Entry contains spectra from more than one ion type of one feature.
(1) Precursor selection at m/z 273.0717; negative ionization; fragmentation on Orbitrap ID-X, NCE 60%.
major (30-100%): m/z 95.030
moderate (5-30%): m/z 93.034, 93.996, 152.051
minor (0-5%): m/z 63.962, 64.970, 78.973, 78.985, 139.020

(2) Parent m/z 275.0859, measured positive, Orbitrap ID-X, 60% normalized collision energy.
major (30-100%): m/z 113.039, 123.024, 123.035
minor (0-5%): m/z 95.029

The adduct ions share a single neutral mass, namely 274.0790 from 273.0717 as [M-H]-, 274.0786 from 275.0859 as [M+H]+.
Q: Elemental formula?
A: C11H15FN2O3S
Q: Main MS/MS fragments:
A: from the [M+H]+ precursor, 123.024 C7H4FO+
Q: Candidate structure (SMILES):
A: CN(CCNS(C)(=O)=O)C(=O)c1ccc(F)cc1
